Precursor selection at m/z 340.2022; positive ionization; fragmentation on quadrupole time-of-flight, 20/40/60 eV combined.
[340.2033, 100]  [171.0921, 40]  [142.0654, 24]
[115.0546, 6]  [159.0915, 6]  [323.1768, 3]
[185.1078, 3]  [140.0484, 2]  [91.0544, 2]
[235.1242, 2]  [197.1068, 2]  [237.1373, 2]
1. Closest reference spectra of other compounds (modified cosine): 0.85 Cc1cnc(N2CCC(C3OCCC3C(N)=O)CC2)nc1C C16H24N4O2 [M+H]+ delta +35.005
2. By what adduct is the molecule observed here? [M+H]+
3. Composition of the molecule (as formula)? C20H25N3O2
4. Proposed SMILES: Cc1cc2ccccc2nc1N1CCC(C2OCCC2C(N)=O)CC1
